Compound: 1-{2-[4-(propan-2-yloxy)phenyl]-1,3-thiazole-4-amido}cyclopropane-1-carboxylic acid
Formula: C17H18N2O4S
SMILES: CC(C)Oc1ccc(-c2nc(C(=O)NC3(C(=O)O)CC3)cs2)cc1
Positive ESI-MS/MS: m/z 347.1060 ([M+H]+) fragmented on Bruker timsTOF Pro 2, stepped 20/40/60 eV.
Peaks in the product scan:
Big peaks, >30% | 132.0452 176.0174 204.0123 246.0591 259.0544 301.1012 329.0957 347.1069
Collision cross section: 189.8
